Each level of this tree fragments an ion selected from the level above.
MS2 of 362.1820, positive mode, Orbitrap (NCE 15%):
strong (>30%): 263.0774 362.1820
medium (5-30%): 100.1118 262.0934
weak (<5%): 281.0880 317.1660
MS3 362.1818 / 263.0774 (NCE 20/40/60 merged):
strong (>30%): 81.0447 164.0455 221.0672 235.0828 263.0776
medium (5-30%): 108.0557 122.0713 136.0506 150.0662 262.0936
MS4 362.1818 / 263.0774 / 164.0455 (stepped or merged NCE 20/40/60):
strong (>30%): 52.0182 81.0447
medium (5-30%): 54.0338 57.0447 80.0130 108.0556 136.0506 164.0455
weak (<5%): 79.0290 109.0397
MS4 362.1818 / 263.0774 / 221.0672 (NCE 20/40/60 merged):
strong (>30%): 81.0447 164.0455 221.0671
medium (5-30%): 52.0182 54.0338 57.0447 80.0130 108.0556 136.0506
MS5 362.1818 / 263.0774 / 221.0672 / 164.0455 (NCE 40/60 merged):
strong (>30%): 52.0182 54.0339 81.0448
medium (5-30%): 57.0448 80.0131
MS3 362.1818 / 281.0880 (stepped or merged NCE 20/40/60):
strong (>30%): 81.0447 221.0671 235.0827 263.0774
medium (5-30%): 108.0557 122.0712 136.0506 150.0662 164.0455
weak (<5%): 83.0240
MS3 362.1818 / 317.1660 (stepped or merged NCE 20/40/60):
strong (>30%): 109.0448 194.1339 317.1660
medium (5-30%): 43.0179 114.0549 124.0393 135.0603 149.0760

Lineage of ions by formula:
C17H24N5O4+, minus C6H13N gives C11H11N4O4+, minus C2H2O gives C9H9N4O3+, minus C2H3NO gives C7H6N3O2+
- What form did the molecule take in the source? [M+H]+
- Which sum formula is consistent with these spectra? C17H23N5O4
- Propose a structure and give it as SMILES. c1(=O)[nH]c2c(nc1CCC(=O)NC1CCCCC1)c(=O)n(C)c(=O)n2C
- Identify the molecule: N-cyclohexyl-3-(7-hydroxy-1,3-dimethyl-2,4-dioxo-1,2,3,4-tetrahydropteridin-6-yl)propanamide
